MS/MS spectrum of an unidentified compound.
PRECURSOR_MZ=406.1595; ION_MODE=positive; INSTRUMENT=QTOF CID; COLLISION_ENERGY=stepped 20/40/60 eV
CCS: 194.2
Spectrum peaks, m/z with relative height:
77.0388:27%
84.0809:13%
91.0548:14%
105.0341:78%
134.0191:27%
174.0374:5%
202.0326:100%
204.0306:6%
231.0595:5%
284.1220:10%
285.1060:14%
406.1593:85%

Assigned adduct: [M+H]+. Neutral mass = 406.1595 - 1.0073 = 405.1522 Da.
Accurate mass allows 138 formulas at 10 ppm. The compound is C23H23N3O2S (+2.8 ppm, 14 rings plus double bonds).
Given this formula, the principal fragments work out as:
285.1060 C16H17N2OS+, loss of C7H7NO
284.1220 C16H18N3S+, loss of C7H6O2
231.0595 C12H11N2OS+, loss of C11H13NO
202.0326 C11H8NOS+, loss of C12H16N2O
174.0374 C10H8NS+, loss of C13H16N2O2
105.0341 C7H5O+, loss of C16H19N3OS; benzoyl
91.0548 C7H7+, loss of C16H17N3O2S; benzyl/tropylium
84.0809 C5H10N+, loss of C18H14N2O2S; tetrahydropyridinium (piperidine type)
77.0388 C6H5+, loss of C17H19N3O2S; phenyl
Annotated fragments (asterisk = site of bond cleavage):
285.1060 *C1CCN(C(=O)c2csc(Cc3ccccc3)n2)CC1
202.0326 *C(=O)c1csc(Cc2ccccc2)n1
174.0374 *c1csc(Cc2ccccc2)n1
105.0341 *C(=O)c1ccccc1
The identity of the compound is O=C(NC1CCN(C(=O)c2csc(Cc3ccccc3)n2)CC1)c1ccccc1, formula C23H23N3O2S.
Isomers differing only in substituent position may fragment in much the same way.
